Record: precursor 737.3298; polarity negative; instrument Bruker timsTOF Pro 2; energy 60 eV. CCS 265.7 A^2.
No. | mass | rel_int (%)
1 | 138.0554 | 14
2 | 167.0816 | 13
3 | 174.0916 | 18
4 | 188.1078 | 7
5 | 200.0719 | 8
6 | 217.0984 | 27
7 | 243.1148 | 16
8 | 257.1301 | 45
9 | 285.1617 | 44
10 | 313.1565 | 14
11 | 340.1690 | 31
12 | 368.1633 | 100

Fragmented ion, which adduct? [2M-H]-. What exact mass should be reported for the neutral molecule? 369.1689. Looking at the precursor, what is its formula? C40H45N6O8-. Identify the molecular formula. C20H23N3O4. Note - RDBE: 11. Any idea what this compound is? 5-{1-[(2R)-1-benzoylpyrrolidine-2-carbonyl]piperidin-4-yl}-1,2-oxazol-3-ol. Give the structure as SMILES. O=C(C1CCCN1C(=O)c1ccccc1)N1CCC(c2cc(O)no2)CC1.
